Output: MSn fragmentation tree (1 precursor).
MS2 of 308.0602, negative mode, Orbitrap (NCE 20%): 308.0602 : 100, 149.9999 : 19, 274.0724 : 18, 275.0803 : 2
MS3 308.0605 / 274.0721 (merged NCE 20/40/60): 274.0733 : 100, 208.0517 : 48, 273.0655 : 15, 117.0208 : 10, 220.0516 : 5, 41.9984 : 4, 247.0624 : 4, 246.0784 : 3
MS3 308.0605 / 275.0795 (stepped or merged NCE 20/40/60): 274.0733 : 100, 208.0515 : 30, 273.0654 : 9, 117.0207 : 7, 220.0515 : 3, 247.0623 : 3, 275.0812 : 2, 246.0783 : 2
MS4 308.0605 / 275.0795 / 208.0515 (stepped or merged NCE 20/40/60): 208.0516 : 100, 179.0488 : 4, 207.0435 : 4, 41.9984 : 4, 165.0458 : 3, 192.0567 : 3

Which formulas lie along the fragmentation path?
C15H10N5OS-, minus H2S gives C15H8N5O-
C15H10N5OS-, minus HS gives C15H9N5O-
ADDUCT: [M-H]-
FORMULA: C15H11N5OS
SMILES: Oc1cc(CSc2ncnc3nc[nH]c23)c2ccccc2n1
